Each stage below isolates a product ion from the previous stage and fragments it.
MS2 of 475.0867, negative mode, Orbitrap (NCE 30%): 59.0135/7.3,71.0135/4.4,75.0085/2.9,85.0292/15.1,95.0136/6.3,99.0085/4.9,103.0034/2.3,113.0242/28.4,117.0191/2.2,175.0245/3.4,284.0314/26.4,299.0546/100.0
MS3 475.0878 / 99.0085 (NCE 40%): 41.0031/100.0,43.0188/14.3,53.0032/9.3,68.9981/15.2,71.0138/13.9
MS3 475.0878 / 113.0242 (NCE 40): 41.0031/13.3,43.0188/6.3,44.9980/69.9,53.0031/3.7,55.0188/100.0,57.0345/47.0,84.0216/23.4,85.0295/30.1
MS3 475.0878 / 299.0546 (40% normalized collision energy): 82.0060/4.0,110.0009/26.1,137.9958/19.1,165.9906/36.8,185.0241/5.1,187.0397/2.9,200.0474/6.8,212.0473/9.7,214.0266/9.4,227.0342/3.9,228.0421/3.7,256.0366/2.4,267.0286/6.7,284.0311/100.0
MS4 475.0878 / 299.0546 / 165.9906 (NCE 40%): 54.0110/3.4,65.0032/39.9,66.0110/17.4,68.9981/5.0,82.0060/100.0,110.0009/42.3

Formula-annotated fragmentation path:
C22H19O12-, minus C18H16O9 gives C4H3O3-
C22H19O12-, minus C17H14O9 gives C5H5O3-
C22H19O12-, minus C6H8O6 gives C16H11O6-
1. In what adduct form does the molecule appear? [M-H]-
2. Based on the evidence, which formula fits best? C22H20O12
3. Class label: Phenylpropanoids and polyketides > Flavonoids > Flavonoid glycosides
4. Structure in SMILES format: COc1c(OC2OC(C(=O)O)C(O)C(O)C2O)cc2oc(-c3ccccc3O)cc(=O)c2c1O
